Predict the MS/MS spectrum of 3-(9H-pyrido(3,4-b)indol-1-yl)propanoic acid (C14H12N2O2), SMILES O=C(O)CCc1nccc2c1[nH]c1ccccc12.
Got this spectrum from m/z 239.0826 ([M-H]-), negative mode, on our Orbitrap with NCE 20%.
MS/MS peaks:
195.0920 442 C13H11N2-
221.0711 456 C14H9N2O-
239.0816 999 C14H11N2O2-
